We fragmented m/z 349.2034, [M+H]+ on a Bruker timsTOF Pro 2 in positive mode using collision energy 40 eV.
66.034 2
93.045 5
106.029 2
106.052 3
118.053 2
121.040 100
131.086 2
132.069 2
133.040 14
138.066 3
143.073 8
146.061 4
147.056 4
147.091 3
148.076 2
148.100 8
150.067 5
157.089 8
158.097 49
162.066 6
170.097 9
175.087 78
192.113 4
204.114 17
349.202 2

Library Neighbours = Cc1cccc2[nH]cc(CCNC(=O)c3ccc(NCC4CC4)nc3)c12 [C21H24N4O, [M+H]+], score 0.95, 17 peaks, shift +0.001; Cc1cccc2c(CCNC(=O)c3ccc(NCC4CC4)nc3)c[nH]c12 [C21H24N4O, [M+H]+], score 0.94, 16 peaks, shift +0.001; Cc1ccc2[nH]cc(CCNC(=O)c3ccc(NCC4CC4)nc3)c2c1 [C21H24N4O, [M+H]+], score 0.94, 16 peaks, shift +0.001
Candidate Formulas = C15H29ClF4N2 (+1.7 ppm), C21H24N4O (+3.2 ppm), C11H22F2N10O (+4.3 ppm), C14H21FN10 (+7.6 ppm), C15H29FN4O2S (-9.8 ppm); 33 CHNOPSFCl formulas within 10 ppm
Formula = C21H24N4O
Fragments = 175.087 C10H11N2O+; 158.097 C11H12N+; 121.040 C6H5N2O+
Smiles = Cc1ccc2c(CCNC(=O)c3ccc(NCC4CC4)nc3)c[nH]c2c1
